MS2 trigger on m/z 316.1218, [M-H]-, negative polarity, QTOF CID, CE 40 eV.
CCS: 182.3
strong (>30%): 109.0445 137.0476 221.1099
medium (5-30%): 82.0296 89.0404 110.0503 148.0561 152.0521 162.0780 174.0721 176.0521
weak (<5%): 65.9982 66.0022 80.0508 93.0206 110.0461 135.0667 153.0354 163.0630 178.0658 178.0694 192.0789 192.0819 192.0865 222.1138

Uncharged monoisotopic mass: 317.1288. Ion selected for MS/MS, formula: C15H15FN5O2-. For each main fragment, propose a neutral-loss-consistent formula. 221.1099 C12H14FN2O-; 176.0521 C10H7FNO-; 174.0721 C11H9FN-; 162.0780 C7H8N5-; 152.0521 C8H7FNO-; 148.0561 C9H7FN-; 109.0445 C7H6F-; 82.0296 C4H4NO-. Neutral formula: C15H16FN5O2. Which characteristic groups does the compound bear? amide; benzene ring; piperazine; aryl fluoride. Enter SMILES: Cc1ccc(C(=O)N2CCN(C(=O)c3c[nH]nn3)CC2)cc1F.
